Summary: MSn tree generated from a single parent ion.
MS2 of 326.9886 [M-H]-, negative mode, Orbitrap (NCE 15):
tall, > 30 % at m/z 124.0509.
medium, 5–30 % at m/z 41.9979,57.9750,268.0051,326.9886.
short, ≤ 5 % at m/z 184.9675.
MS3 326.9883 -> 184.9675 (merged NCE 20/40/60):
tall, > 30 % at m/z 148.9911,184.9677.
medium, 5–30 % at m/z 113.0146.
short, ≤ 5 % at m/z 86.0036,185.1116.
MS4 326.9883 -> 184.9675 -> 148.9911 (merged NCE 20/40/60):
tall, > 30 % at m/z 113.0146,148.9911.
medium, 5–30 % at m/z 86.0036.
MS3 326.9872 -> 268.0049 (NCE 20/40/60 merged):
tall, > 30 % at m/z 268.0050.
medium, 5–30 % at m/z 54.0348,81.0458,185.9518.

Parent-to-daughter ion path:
C12H9Cl2N4OS- -(CHNS)-> C11H8Cl2N3O-
1. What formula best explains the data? C12H10Cl2N4OS
2. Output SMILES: Cn1nccc1C(=O)NC(=S)Nc1cc(Cl)cc(Cl)c1
